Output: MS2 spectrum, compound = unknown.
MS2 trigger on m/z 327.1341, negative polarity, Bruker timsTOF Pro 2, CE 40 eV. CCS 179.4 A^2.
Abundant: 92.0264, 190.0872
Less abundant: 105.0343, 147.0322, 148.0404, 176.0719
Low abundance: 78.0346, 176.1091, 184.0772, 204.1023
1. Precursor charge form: [M-H]-
2. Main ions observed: 190.0872 C11H12NO2-, 176.0719 C10H10NO2-, 147.0322 C8H5NO2-, 105.0343 C7H5O-, 92.0264 C6H4O-
3. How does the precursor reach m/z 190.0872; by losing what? C7H7NO2
4. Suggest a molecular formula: C18H20N2O4
5. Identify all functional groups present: carboxylic acid; amide; benzene ring; pyridine
6. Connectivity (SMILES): CC(C)C(NC(=O)c1cccc(OCc2cccnc2)c1)C(=O)O
